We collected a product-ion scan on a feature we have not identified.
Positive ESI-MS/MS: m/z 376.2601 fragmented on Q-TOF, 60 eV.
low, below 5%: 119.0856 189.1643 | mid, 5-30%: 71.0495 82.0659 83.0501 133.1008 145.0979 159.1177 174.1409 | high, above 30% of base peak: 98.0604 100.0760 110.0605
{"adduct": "[M+H]+", "formula": "C21H33N3O3", "smiles": "Cc1cc(C(C)(C)C)cc(C)c1CCNC(=O)N1CCC(O)(C(N)=O)CC1", "name": "N1-[2-(4-tert-butyl-2,6-dimethylphenyl)ethyl]-4-hydroxypiperidine-1,4-dicarboxamide"}
